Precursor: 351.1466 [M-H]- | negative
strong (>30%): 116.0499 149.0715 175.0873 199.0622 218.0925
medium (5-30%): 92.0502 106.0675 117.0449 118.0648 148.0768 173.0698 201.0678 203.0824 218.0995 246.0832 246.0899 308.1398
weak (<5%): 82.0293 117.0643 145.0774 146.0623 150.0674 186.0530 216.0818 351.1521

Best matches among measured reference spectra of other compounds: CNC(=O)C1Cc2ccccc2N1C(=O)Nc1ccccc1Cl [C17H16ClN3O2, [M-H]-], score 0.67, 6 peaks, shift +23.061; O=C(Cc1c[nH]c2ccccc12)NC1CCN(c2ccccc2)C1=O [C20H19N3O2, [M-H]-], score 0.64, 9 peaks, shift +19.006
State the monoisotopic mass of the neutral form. 352.1535
Provide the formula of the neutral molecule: C19H20N4O3
What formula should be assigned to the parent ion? C19H19N4O3-
Which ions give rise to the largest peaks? 175.0873 C10H11N2O-, 149.0715 C8H9N2O-, 116.0499 C8H6N-
Which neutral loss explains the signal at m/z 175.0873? C9H8N2O2
Give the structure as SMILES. C1CC(NC(=O)c2ccc(CNC(N)=O)cc2)C(=O)N1c1ccccc1
Instrument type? Bruker timsTOF Pro 2
Energy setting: 40 eV
CCS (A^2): 198.4
